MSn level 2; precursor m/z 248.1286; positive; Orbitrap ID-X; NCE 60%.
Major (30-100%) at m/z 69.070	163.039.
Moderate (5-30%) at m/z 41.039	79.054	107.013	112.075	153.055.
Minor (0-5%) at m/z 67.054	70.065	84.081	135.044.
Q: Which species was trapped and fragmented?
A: [M+H]+
Q: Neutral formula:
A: C14H17NO3
Q: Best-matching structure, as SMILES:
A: O=C(c1ccc2c(c1)OCCO2)N1CCCCC1
